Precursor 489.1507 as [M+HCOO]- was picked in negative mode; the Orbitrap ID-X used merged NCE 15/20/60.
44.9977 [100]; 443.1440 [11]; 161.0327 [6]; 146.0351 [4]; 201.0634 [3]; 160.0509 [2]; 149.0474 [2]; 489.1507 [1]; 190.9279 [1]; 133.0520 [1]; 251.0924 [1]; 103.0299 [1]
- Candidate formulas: C21H19F3N6O2 (+0.8 ppm), C17H31Cl2FN4O2S (-0.9 ppm), C26H22ClFN4 (+1.8 ppm); 124 CHNOPSFCl formulas within 5 ppm
- Neutral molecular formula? C21H19F3N6O2
- Major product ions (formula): 443.1440 C21H18F3N6O2-; 161.0327 C6H4F3N2-
- Proposed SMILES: O=C(Cn1cnc2ncccc2c1=O)N1CC2CN(c3ccc(C(F)(F)F)cn3)CC2C1
